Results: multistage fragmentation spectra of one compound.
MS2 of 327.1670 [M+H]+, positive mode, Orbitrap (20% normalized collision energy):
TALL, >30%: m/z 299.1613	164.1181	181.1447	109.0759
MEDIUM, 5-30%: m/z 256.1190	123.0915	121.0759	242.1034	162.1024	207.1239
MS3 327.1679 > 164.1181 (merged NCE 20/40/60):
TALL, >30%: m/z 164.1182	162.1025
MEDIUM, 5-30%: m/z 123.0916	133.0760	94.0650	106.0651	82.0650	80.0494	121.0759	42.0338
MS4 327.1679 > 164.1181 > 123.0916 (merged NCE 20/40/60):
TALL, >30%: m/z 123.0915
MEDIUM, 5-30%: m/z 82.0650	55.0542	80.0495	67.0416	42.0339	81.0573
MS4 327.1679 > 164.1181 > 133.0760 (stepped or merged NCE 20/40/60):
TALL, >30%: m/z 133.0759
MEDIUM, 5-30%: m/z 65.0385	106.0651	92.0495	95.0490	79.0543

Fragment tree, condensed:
C15H19N8O+ -(C6H5N5O)-> C9H14N3+ -(C2H3N)-> C7H11N2+
C15H19N8O+ -(C6H5N5O)-> C9H14N3+ -(CH5N)-> C8H9N2+
{"formula": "C15H18N8O", "smiles": "CN1CC(NC(=O)c2ccn3nnnc3c2)C(c2cncn2C)C1"}
